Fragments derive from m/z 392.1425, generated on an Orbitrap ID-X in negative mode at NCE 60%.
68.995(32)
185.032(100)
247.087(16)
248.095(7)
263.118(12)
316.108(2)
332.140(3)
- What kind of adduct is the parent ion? [M-H]-
- State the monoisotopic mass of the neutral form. 393.1511
- Formula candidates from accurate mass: C22H23N3O2S (-3.4 ppm), C13H25FN7O2PS (-3.6 ppm), C17H26F2NO5P (-4.8 ppm); 63 CHNOPSFCl formulas within 5 ppm
- What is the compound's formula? C22H23N3O2S
- Which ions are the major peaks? 332.140 C20H18N3O2-; 263.118 C17H15N2O-; 248.095 C16H12N2O-; 247.087 C16H11N2O-
- Fragment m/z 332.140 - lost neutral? C2H4S
